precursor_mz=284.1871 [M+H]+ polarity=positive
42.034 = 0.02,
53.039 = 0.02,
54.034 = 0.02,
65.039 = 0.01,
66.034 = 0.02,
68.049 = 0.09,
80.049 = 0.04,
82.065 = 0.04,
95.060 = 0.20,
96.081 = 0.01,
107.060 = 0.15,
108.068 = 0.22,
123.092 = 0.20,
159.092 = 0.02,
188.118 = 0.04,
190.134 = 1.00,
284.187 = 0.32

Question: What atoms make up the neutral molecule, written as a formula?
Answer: C16H21N5
Question: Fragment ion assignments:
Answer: 190.134 C11H16N3+; 188.118 C11H14N3+; 108.068 C6H8N2+; 107.060 C6H7N2+; 95.060 C5H7N2+
Question: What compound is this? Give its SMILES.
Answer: Cc1[nH]ncc1CN(C)c1nc(C2CC2)nc2c1CCC2
Question: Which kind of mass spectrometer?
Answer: Orbitrap ID-X, MSn scans merged into one pseudo-MS2
Question: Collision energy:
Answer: stepped or merged NCE 20/30/40/45/60
